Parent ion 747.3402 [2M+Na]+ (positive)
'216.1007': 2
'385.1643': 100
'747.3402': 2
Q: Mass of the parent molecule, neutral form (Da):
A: 362.1743
Q: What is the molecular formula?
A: C21H22N4O2
Q: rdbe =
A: 13
Q: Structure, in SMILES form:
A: N#Cc1cc(NC(=O)C2CCCCC2N2CCCC2=O)nc2ccccc12
Q: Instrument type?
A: Bruker timsTOF Pro 2
Q: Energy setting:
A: stepped 20/40/60 eV
Q: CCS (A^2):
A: 261.3
